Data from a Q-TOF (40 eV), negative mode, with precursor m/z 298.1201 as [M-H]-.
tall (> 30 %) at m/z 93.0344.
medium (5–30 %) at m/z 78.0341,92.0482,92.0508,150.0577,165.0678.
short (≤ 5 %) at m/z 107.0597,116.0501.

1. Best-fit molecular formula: C16H17N3O3
2. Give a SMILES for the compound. O=C(CNC(=O)COc1ccccc1)NCc1cccnc1
